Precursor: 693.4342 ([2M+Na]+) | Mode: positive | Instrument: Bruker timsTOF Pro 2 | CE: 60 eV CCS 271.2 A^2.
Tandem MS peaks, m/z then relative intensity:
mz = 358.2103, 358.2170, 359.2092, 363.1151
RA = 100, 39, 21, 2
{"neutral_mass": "335.2209", "formula": "C18H29N3O3"}
